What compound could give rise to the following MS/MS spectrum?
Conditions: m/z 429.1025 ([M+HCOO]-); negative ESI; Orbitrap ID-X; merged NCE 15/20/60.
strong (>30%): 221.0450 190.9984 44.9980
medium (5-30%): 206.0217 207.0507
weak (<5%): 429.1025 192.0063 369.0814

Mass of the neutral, [M+HCOO]- basis: 429.1025 - 44.9982 = 384.1043 Da
Within 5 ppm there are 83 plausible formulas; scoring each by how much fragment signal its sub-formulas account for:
C14H12N10O4 0.0 ppm, 100%
C18H21FO6S 0.0 ppm, 100%
C16H15F3N4O4 -0.6 ppm, 100%
C17H20O10 -3.5 ppm, 100%
Coverage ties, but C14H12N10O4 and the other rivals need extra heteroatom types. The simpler C17H20O10 is right (-3.5 ppm; RDBE 8).
Fragment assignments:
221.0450 C11H9O5-, loss of C7H12O7
206.0217 C10H6O5-, loss of C8H15O7
44.9980 CHO2-, loss of C17H20O10
Fragmentation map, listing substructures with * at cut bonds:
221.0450 *Oc1c(OC)c(OC)cc2ccc(=O)oc12
The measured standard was 6,7-dimethoxy-8-[(2S,3R,4S,5S,6R)-3,4,5-trihydroxy-6-(hydroxymethyl)oxan-2-yl]oxychromen-2-one (C17H20O10), SMILES COc1cc2ccc(=O)oc2c(OC2OC(CO)C(O)C(O)C2O)c1OC.
Metabolite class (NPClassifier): Shikimates and Phenylpropanoids; Coumarins
